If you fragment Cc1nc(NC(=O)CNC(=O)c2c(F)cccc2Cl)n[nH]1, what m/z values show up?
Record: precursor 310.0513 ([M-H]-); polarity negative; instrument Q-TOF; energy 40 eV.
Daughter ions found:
strong (>30%): 137.047 [C5H5N4O-] 123.031 [C4H3N4O-] 180.053 [C6H6N5O2-] 97.052 [C3H5N4-]
medium (5-30%): 81.994 [C3NO2-] 168.003 [C8H4ClFN-] 152.058 [C5H6N5O-]
weak (<5%): 109.053 [C4H5N4-] 128.991 [C6H3ClF-] 166.007 [C8H5ClNO-] 107.036 [C4H3N4-] 130.030
Ion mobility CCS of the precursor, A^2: 172.9
